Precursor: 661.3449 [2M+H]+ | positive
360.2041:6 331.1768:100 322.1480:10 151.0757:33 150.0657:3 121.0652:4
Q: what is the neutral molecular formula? C17H22N4O3
Label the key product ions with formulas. 331.1768 C17H23N4O3+, 151.0757 C9H11O2+, 121.0652 C8H9O+
What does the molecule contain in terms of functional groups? amide; methoxy; benzene ring
Proposed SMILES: c1cc(OC)cc(OC)c1CN(C)C(=O)C1CCc2nncn2C1
Which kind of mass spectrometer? Bruker timsTOF Pro 2
Which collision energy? 20/40/60 eV combined
CCS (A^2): 252.5
